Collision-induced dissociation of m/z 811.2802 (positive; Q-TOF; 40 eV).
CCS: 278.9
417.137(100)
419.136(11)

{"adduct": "[2M+Na]+", "formula": "C21H22N4O2S"}
